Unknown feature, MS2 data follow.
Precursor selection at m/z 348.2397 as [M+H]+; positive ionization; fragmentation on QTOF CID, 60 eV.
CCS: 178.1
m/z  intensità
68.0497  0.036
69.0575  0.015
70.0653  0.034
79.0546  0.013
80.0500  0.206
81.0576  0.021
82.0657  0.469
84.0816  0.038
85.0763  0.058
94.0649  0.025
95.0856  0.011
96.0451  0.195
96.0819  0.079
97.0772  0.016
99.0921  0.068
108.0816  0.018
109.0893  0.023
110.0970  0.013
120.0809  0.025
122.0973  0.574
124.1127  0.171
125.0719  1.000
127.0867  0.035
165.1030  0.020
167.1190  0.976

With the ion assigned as [M+H]+, the free molecule has mass 348.2397 - 1.0073 = 347.2324.
Filtering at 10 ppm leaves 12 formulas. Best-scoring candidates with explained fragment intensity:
C18H29N5O2 +0.9 ppm, 99%
C15H30FN5O3 -2.4 ppm, 99%
C16H34N3O3P -3.9 ppm, 97%
C16H28F3N5 +7.9 ppm, 47%
C15H33N5O2S -8.8 ppm, 98%
Rather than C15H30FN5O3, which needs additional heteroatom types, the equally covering C18H29N5O2 is selected (+0.9 ppm, RDBE 7).
Explained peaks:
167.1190 C9H15N2O+, loss of C9H15N3O
125.0719 C6H9N2O+, loss of C12H21N3O
122.0973 C8H12N+, loss of C10H18N4O2
82.0657 C5H8N+, loss of C13H22N4O2
80.0500 C5H6N+, loss of C13H24N4O2
Candidate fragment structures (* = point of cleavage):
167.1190 *C(=O)NCC1CCN(C2CC2)C1
122.0973 *CC1CCN(C2CC2)C1
Everything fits N-[(1-cyclopropylpyrrolidin-3-yl)methyl]-4-[(3-methyl-1,2-oxazol-5-yl)methyl]piperazine-1-carboxamide, C18H29N5O2, SMILES C(NC(=O)N1CCN(Cc2cc(C)no2)CC1)C1CCN(C2CC2)C1.
